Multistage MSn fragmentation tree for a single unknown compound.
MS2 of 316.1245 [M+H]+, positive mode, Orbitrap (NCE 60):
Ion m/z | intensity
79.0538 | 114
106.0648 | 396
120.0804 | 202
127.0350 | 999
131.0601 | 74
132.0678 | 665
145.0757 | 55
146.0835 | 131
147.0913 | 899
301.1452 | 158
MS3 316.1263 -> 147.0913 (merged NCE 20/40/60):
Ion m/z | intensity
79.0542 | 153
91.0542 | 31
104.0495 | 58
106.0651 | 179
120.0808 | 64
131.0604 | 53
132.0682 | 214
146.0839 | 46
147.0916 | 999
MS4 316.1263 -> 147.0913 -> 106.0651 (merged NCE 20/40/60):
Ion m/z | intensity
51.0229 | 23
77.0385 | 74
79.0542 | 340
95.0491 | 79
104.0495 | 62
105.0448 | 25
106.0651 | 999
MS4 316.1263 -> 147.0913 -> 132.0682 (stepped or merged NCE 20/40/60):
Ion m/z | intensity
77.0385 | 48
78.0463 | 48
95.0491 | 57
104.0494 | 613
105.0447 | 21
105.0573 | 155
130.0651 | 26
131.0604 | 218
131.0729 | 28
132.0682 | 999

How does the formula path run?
C17H16F2N3O+ -(C8H5F2NO)-> C9H11N2+ -(C2H3N)-> C7H8N+
C17H16F2N3O+ -(C8H5F2NO)-> C9H11N2+ -(CH3)-> C8H8N2+
MolecularFormula: C17H15F2N3O
Candidate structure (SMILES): Cn1cc(NC(=O)NCc2c(F)cccc2F)c2ccccc21
